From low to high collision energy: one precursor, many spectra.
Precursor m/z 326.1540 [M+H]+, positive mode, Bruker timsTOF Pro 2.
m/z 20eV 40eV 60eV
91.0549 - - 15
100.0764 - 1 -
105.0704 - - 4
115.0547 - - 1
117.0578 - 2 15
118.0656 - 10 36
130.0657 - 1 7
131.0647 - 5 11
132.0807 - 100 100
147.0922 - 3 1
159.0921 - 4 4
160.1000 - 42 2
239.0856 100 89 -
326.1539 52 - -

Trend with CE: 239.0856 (C11H15N2O2S+) dominant early, 132.0807 (C9H10N+) dominant late.
Fragments: 239.0856 C11H15N2O2S+, 160.1000 C10H12N2+, 132.0807 C9H10N+, 131.0647 C5H11N2S+, 118.0656 C8H8N+, 117.0578 C8H7N+, 91.0549 C7H7+
Formula: C15H23N3O3S
Smiles: CN(C)C(=O)CCN1CCN(S(C)(=O)=O)c2ccccc2C1
